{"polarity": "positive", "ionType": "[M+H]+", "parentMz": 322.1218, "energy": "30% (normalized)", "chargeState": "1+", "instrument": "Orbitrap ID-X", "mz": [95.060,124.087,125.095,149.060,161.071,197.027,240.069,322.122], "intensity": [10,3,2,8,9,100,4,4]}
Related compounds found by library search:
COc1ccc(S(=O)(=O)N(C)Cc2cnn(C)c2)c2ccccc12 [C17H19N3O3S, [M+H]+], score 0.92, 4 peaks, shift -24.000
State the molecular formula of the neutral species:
C15H19N3O3S
Assign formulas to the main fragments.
240.069 C11H14NO3S+, 197.027 C9H9O3S+, 124.087 C6H10N3+, 95.060 C5H7N2+
Anyone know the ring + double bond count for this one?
8
Putative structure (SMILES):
CC1Cc2cc(S(=O)(=O)N(C)Cc3cnn(C)c3)ccc2O1
